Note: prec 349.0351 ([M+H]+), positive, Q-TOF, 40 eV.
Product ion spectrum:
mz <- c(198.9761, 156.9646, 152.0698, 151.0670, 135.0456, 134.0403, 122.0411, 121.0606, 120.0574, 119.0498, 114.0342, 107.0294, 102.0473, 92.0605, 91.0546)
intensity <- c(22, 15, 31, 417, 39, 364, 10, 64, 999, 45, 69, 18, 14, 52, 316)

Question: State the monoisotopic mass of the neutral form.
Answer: 348.0274
Question: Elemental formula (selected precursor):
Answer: C16H15BrFN2O+
Question: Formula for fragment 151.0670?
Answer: C8H8FN2+
Question: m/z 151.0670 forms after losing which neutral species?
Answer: C8H7BrO
Question: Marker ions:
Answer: 91.0546 = benzyl/tropylium
Question: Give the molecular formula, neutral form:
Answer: C16H14BrFN2O
Question: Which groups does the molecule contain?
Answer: alcohol; secondary amine; nitrile; benzene ring; aryl fluoride; aryl bromide
Question: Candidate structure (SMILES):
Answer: N#Cc1cc(CNC(CO)c2cccc(Br)c2)ccc1F
Question: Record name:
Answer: 5-({[1-(3-bromophenyl)-2-hydroxyethyl]amino}methyl)-2-fluorobenzonitrile
